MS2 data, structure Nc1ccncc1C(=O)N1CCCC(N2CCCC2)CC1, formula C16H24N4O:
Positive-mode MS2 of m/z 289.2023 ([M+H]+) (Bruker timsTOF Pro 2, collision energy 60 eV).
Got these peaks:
large: 93.046, 98.098, 121.041. medium: 78.035. small: 81.071.
